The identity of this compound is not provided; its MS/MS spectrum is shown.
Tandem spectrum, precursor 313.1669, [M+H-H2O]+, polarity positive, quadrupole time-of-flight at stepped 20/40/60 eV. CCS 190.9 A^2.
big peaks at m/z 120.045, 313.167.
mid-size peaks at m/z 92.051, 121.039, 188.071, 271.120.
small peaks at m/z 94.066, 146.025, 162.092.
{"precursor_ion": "C17H21N4O2+", "fragments": "271.120 C14H15N4O2+; 188.071 C11H10NO2+; 162.092 C10H12NO+; 121.039 C6H5N2O+; 120.045 C7H6NO+; 94.066 C6H8N+; 92.051 C6H6N+", "formula": "C17H22N4O3", "rdbe": "9", "smiles": "Cn1cnnc1C1CC(O)C(CNC(=O)COc2ccccc2)C1", "name": "N-{[(1R,2R,4S)-2-hydroxy-4-(4-methyl-4H-1,2,4-triazol-3-yl)cyclopentyl]methyl}-2-phenoxyacetamide"}
